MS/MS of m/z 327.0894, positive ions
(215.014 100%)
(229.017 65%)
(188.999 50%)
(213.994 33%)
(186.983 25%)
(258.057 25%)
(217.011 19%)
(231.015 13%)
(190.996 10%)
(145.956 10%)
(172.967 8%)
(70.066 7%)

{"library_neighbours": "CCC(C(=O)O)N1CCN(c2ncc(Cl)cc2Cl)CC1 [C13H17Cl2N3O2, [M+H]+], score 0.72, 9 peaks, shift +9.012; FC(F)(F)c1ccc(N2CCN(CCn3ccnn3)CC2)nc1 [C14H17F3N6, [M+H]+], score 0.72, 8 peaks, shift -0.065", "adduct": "[M+H]+", "formula": "C13H16Cl2N6", "name": "1-(3,5-dichloropyridin-2-yl)-4-[2-(1H-1,2,4-triazol-1-yl)ethyl]piperazine", "smiles": "c1(Cl)cnc(N2CCN(CCn3cncn3)CC2)c(Cl)c1", "instrument": "Bruker timsTOF Pro 2", "collision_energy": "40 eV", "ccs": "175.4"}
